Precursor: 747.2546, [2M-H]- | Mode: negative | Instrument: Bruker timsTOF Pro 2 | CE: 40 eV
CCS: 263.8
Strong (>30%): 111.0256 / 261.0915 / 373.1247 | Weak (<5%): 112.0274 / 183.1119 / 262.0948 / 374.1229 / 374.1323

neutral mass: 374.1312
formula: C16H23FN2O5S
name: 2-{[2-(4-fluorophenoxy)ethyl](1-methanesulfonylpiperidin-4-yl)amino}acetic acid
smiles: CS(=O)(=O)N1CCC(N(CCOc2ccc(F)cc2)CC(=O)O)CC1
